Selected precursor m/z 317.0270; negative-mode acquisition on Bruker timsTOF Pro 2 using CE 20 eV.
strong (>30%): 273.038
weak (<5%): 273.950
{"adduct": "[M-H]-", "formula": "C11H14N2O5S2", "fragments": "273.038 C10H13N2O3S2-", "groups": "carboxylic acid, sulfonamide, pyrrolidine", "smiles": "CC12COCC1CN(S(=O)(=O)c1csnc1C(=O)O)C2"}
